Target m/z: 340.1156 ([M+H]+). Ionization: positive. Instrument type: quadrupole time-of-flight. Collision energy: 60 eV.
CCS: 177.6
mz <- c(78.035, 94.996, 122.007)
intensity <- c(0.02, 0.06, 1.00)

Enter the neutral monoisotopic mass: 339.1075. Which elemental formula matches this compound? C15H21N3O2S2. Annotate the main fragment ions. 122.007 C6H4NS+, 94.996 C5H3S+. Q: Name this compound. 5-{[4-(1,1-dioxo-1lambda6-thiomorpholin-4-yl)piperidin-1-yl]methyl}thiophene-3-carbonitrile. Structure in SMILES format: N#Cc1csc(CN2CCC(N3CCS(=O)(=O)CC3)CC2)c1.
